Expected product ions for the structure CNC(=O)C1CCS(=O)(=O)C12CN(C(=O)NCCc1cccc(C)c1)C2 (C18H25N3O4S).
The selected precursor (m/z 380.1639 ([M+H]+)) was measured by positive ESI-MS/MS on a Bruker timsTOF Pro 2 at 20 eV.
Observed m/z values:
380.165,11 [C18H26N3O4S+]
245.060,12
219.081,100
202.054,20 [C8H12NO3S+]
188.038,4 [C7H10NO3S+]
184.044,2 [C8H10NO2S+]
154.111,2 [C8H14N2O+]
153.103,3 [C8H13N2O+]
137.084,3 [C8H11NO+]
CCS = 187.6
